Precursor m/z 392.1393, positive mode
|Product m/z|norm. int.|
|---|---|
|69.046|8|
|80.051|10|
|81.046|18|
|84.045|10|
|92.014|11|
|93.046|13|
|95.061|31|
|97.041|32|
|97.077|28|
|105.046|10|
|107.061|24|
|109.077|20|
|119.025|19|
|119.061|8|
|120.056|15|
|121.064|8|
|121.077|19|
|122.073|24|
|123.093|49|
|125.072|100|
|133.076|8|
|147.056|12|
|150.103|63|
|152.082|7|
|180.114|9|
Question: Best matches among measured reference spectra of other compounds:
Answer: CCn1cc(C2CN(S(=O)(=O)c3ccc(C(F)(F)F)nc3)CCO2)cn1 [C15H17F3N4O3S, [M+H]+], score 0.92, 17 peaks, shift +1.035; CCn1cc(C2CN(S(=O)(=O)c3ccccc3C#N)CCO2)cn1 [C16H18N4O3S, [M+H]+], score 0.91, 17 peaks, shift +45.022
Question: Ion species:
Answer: [M+H]+
Question: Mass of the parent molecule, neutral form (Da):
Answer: 391.1314
Question: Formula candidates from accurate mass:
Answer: C17H21N5O4S (+1.5 ppm), C15H29ClF2NO2PS (+1.8 ppm), C17H21F4N3OS (-5.4 ppm), C14H25N5O4S2 (-7.1 ppm), C12H19F2N9O2S (-7.7 ppm); 124 CHNOPSFCl formulas within 10 ppm
Question: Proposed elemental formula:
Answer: C17H21N5O4S
Question: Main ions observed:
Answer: 150.103 C8H12N3+, 125.072 C6H9N2O+, 123.093 C7H11N2+
Question: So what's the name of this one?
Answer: 2-(1-ethyl-1H-pyrazol-4-yl)-4-({3-ethyl-[1,2]oxazolo[5,4-b]pyridin-5-yl}sulfonyl)morpholine
Question: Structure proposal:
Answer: CCc1noc2ncc(S(=O)(=O)N3CCOC(c4cnn(CC)c4)C3)cc12
Question: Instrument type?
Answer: Bruker timsTOF Pro 2
Question: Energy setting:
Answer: 60 eV
Question: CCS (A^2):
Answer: 197.9
